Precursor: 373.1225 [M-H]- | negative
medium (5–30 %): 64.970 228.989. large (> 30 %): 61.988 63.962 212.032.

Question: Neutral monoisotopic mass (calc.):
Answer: 374.1300
Question: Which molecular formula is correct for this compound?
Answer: C19H22N2O4S
Question: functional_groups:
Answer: amide; sulfone; methoxy; benzene ring; pyridine
Question: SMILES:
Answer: c1(-c2ccc(OC)cc2)cncc(C(=O)NCC2CCS(=O)(=O)CC2)c1
Question: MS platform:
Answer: Orbitrap ID-X
Question: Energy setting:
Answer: NCE 60
